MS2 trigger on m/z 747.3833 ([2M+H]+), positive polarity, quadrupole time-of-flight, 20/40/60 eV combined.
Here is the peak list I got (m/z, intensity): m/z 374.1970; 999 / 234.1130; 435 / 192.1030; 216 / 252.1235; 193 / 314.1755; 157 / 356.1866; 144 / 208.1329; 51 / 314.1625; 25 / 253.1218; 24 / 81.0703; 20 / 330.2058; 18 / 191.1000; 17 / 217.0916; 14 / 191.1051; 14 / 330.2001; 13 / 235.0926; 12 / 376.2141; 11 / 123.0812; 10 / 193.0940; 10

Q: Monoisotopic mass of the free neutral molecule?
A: 373.1889
Q: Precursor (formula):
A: C42H55N2O10+
Q: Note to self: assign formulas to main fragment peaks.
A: 374.1970 C21H28NO5+; 314.1755 C19H24NO3+; 252.1235 C13H18NO4+; 234.1130 C13H16NO3+; 192.1030 C11H14NO2+
Q: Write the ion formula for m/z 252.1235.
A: C13H18NO4+
Q: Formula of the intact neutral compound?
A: C21H27NO5
Q: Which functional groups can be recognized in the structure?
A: carboxylic acid, amide, methoxy, benzene ring
Q: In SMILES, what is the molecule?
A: COc1cc2c(cc1OC)C(CC(=O)O)N(C(=O)CC1C=CCCC1)CC2
Q: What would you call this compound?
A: 2-{2-[2-(cyclohex-2-en-1-yl)acetyl]-6,7-dimethoxy-1,2,3,4-tetrahydroisoquinolin-1-yl}acetic acid
